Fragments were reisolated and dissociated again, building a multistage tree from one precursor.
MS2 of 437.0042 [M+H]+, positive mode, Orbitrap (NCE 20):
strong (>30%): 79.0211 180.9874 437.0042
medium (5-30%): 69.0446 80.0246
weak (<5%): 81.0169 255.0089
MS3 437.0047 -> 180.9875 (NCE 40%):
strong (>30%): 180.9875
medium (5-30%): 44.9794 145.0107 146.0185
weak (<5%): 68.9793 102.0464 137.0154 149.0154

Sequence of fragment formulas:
C20H16Cl3N2OS+ -(C11H10Cl2N2O)-> C9H6ClS+
Q: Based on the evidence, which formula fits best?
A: C20H15Cl3N2OS
Q: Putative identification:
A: Sertaconazole
Q: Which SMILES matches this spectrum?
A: Clc1ccc(C(Cn2ccnc2)OCc2csc3c(Cl)cccc23)c(Cl)c1
